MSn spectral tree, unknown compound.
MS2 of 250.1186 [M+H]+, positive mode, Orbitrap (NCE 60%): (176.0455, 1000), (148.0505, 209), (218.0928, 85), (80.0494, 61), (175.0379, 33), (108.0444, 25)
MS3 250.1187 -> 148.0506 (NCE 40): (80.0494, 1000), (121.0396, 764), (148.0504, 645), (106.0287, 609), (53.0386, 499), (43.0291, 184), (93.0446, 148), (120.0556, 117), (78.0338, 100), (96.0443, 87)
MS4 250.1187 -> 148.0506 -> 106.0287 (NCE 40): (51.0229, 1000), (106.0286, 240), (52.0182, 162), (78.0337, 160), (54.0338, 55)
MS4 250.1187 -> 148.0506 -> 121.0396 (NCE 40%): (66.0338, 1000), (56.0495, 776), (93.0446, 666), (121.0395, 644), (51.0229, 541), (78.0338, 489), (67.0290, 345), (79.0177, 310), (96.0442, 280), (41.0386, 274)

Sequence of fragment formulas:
C12H16N3O3+ -(C5H10O2)-> C7H6N3O+ -(CH2N2)-> C6H4NO+
C12H16N3O3+ -(C5H10O2)-> C7H6N3O+ -(CHN)-> C6H5N2O+
Formula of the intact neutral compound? C12H15N3O3
Compound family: Organoheterocyclic compounds > Benzimidazoles > 2-benzimidazolylcarbamic acid esters
Compound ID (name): Oxibendazole
Please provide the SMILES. CCCOc1ccc2nc(NC(=O)OC)[nH]c2c1
